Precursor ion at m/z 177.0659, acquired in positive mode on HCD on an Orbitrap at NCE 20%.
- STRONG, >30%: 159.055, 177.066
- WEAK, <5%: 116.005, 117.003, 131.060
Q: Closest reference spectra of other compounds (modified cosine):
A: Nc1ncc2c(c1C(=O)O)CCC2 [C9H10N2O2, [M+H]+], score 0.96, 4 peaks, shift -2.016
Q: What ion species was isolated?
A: [M+H]+
Q: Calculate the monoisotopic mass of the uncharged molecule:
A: 176.0586
Q: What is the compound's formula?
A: C9H8N2O2
Q: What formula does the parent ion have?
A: C9H9N2O2+
Q: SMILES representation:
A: Cc1nc(C(=O)O)c2ccccn12
